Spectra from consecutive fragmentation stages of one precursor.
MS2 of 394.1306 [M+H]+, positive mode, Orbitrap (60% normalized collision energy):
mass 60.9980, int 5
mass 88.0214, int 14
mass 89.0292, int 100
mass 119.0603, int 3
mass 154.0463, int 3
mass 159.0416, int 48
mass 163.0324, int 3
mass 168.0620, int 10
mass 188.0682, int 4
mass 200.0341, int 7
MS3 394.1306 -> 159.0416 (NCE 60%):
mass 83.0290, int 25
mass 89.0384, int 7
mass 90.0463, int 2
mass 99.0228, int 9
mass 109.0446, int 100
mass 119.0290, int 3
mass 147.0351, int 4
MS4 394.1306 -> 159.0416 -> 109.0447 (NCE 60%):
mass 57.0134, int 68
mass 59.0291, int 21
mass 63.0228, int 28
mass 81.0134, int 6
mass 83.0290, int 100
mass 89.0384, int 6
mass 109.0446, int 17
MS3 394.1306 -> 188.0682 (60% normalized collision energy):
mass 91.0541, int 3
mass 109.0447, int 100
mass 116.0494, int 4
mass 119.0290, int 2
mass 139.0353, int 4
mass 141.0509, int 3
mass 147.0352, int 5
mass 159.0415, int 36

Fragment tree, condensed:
C18H19F3N5S+ -(C10H13N5S)-> C8H6F3+ -(CF2)-> C7H6F+
C18H19F3N5S+ -(C9H10N4S)-> C9H9F3N+
Question: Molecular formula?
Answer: C18H18F3N5S
Question: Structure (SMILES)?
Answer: C(NCCCSc1nnnn1-c1ccccc1)c1ccccc1C(F)(F)F
